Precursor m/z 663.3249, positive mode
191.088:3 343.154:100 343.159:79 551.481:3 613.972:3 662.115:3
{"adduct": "[2M+Na]+", "formula": "C16H24N4OS", "smiles": "Cc1sc(C(C)(C)NC(=O)c2cnn(C(C)(C)C)c2)nc1C", "instrument": "Bruker timsTOF Pro 2", "collision_energy": "20 eV", "ccs": "259.5"}
